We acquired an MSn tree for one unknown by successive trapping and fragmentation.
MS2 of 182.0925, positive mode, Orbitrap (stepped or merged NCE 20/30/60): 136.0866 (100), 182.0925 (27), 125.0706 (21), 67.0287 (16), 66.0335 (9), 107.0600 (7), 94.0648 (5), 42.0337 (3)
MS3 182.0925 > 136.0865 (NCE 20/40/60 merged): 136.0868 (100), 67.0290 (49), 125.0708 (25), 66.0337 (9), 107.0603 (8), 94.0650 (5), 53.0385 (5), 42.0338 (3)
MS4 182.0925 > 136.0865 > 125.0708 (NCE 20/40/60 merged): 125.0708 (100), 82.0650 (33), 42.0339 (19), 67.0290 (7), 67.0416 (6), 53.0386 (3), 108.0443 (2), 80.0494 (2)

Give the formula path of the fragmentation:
C8H12N3O2+ -(CH2O2)-> C7H10N3+
Question: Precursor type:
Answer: [M+H]+
Question: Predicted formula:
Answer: C8H11N3O2
Question: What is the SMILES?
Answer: c1(C)cc(C)nc(NCC(=O)O)n1
